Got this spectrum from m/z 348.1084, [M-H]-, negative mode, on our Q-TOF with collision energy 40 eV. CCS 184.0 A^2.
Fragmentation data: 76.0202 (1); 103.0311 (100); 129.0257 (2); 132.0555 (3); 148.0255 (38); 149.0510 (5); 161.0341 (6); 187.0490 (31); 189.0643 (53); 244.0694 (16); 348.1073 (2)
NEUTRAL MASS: 349.1150
PRECURSOR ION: C16H13F3N5O-
FRAGMENTS: 189.0643 C8H8F3N2-; 187.0490 C8H6F3N2-; 161.0341 C6H4F3N2-; 149.0510 C8H6FN2-
FORMULA: C16H14F3N5O
RDBE: 11
GROUPS: amide, nitrile, pyridine, imidazole, trifluoromethyl
SMILES: N#Cc1ccc(C(=O)NCC2CCc3nc(C(F)(F)F)cn3C2)nc1
